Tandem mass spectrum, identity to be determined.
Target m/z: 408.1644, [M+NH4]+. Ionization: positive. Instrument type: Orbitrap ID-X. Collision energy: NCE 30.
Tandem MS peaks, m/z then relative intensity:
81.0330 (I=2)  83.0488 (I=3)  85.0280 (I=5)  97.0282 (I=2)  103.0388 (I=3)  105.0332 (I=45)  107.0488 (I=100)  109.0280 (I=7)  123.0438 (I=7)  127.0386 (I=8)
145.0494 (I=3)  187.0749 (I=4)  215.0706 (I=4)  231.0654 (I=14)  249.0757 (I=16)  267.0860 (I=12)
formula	C20H22O8
smiles	O=C(OCC1OC(Oc2ccccc2CO)C(O)C(O)C1O)c1ccccc1
name	Populin
